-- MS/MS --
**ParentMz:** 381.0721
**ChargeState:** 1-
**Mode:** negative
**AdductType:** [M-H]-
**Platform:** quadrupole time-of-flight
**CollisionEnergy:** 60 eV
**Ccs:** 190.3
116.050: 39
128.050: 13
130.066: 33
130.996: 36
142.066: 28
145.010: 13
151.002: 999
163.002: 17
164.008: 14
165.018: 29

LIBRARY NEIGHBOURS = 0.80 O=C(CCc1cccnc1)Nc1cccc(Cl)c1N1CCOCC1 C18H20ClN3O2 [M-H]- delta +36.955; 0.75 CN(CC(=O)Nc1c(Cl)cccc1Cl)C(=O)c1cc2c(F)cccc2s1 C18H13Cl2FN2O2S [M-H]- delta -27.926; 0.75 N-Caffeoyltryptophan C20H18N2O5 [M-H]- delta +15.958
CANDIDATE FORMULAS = C10H11ClF4N10 (+0.2 ppm), C20H15FN2O3S (+1.7 ppm), C14H18Cl2F2N4O2 (+4.9 ppm); 192 CHNOPSFCl formulas within 10 ppm
FORMULA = C20H15FN2O3S
PRECURSOR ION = C20H14FN2O3S-
NAME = (2S)-2-[(5-fluoro-1-benzothiophen-2-yl)formamido]-3-(1H-indol-3-yl)propanoic acid
SMILES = O=C(NC(Cc1c[nH]c2ccccc12)C(=O)O)c1cc2cc(F)ccc2s1
